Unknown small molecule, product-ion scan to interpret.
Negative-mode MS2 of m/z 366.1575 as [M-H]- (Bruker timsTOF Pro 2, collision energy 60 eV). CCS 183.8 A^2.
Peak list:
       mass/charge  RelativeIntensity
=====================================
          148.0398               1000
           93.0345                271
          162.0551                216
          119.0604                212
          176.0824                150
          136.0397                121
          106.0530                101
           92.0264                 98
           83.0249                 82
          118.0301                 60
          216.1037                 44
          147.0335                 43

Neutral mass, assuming [M-H]-: 366.1575 + 1.0073 = 367.1648 Da.
Accurate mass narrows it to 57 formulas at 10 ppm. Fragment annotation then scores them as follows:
C19H21N5O3 +0.9 ppm, 100%
C16H22FN5O4 -2.2 ppm, 100%
C14H22ClN9O +3.2 ppm, 100%
Result: C19H21N5O3 (+0.9 ppm, RDBE 12). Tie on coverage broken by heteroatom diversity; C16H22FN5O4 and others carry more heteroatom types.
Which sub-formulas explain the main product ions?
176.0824 C9H10N3O-, loss of C10H10N2O2
162.0551 C9H8NO2-, loss of C10H12N4O
148.0398 C8H6NO2-, loss of C11H14N4O
136.0397 C7H6NO2-, loss of C12H14N4O
119.0604 C7H7N2-, loss of C12H13N3O3
93.0345 C6H5O-, loss of C13H15N5O2
92.0264 C4H2N3-, loss of C15H18N2O3
The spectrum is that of 1-{3-[(5-methyl-1,2,4-oxadiazol-3-yl)methoxy]benzoyl}-2-(1H-pyrazol-4-yl)piperidine, C19H21N5O3, SMILES Cc1nc(COc2cccc(C(=O)N3CCCCC3c3cn[nH]c3)c2)no1.
